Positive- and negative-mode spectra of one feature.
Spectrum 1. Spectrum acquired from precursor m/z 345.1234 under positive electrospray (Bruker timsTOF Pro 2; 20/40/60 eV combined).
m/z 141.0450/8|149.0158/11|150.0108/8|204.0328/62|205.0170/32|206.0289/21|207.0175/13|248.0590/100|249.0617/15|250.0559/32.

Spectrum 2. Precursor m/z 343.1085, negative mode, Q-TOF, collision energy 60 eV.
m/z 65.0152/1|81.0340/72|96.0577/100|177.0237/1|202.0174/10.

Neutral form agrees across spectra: 344.1161 from 345.1234 as [M+H]+; 344.1158 from 343.1085 as [M-H]-.
Question: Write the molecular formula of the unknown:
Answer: C16H17ClN6O
Question: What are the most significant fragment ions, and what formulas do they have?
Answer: from the [M-H]- precursor, 202.0174 C10H5ClN3-; 96.0577 C4H6N3-
Question: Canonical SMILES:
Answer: c1nnc(CC)n1CCNC(=O)c1cc(-c2ccccc2Cl)[nH]n1
